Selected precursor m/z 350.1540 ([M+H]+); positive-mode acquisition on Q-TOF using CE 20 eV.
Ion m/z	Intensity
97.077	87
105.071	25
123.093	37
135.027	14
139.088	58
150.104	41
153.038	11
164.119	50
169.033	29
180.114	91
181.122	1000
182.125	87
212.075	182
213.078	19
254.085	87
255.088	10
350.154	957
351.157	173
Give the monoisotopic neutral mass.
349.1460
Formula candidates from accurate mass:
C13H26ClF2NO5 (-0.1 ppm), C17H23N3O3S (+2.0 ppm), C15H20FN7S (-5.1 ppm), C17H20FN3O4 (+8.4 ppm), C13H19N9OS (+9.7 ppm); 61 CHNOPSFCl formulas within 10 ppm
Top-ranked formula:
C17H23N3O3S
Annotated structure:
CCc1ccccc1S(=O)(=O)N1CCOC(c2cnn(CC)c2)C1
